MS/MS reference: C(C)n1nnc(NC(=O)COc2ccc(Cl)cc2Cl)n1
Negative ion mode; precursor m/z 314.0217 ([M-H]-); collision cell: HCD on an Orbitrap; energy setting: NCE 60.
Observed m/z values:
- minor [up to 5%]: 184.9669
- moderate [5 to 30%]: 124.9792 179.0009
- major [over 30%]: 160.9557
